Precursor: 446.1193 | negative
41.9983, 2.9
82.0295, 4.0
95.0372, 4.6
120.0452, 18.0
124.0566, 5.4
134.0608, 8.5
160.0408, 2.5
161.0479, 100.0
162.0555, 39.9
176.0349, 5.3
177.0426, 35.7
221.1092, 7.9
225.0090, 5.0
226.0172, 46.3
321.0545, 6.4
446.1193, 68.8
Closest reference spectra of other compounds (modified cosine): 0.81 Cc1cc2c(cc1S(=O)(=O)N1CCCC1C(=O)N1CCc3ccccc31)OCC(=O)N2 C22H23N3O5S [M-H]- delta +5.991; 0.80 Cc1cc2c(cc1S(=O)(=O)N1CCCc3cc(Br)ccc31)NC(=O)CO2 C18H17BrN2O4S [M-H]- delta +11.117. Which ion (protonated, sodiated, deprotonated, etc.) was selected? [M-H]-. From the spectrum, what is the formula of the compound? C21H22FN3O5S. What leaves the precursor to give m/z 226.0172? C12H13FN2O. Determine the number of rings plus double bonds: 12. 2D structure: Cc1ccc(NC(=O)C2CCCN2S(=O)(=O)c2cc3c(cc2C)NC(=O)CO3)cc1F. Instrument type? Orbitrap ID-X. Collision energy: stepped or merged NCE 20/45/60.
